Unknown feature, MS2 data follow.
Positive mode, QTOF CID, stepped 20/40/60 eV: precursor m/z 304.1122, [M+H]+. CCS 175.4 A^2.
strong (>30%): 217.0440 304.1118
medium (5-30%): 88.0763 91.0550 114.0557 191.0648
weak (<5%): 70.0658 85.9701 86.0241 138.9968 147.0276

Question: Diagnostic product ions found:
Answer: 91.0550 = benzyl/tropylium
Question: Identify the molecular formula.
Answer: C15H17N3O2S
Question: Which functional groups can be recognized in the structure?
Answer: alcohol, urea, benzene ring, pyrrolidine, thiazole
Question: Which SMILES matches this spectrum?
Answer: O=C(Nc1ncc(Cc2ccccc2)s1)N1CCC(O)C1
